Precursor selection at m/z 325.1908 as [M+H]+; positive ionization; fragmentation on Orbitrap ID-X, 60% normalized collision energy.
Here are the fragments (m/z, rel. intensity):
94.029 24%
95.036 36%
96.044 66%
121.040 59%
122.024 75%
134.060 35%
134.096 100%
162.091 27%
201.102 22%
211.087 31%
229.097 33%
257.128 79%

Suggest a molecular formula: C20H24N2O2. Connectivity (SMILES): CCN(C(=O)c1ccnc(OC2CCCC2)c1)c1ccccc1C. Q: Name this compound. 2-(cyclopentyloxy)-N-ethyl-N-(o-tolyl)isonicotinamide.
